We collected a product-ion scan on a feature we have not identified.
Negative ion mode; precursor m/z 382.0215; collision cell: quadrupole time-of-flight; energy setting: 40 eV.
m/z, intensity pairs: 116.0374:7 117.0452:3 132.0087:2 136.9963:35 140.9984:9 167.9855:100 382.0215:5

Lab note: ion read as [M-H]-, so M = 382.0215 + 1.0073 = 383.0288 Da.
Accurate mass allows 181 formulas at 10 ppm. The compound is C16H9ClF3N3O3 (+0.8 ppm, 12 rings plus double bonds).
Peak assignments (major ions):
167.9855 C7H3ClNO2-, loss of C9H5F3N2O
136.9963 C3F3N2O-, loss of C13H8ClNO2
Identified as Oc1c(Cl)cccc1NC(=O)c1ccc(-c2noc(C(F)(F)F)n2)cc1 (molecular formula C16H9ClF3N3O3).
Similar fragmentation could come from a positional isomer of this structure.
